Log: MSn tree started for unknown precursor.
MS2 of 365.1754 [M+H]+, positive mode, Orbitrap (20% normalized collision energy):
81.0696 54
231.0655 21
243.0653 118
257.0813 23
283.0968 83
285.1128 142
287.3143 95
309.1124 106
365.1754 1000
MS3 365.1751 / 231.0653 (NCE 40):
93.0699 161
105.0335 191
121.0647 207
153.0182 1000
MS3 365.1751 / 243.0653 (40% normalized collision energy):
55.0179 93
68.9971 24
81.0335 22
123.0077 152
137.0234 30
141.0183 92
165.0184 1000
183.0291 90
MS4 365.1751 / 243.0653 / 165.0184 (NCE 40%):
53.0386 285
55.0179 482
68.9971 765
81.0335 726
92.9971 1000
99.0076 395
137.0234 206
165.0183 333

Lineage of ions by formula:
C23H25O4+, minus C10H14 gives C13H11O4+
C23H25O4+, minus C9H14 gives C14H11O4+
1. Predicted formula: C23H24O4
2. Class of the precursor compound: Benzene and substituted derivatives / Benzophenones
3. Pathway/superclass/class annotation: Polyketides; Phloroglucinols; Acyl phloroglucinols
4. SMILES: CC12CCC3C1C(c1c(cc(O)c(C(=O)c4ccccc4)c1O)O2)C3(C)C
5. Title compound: Clusiacyclol A
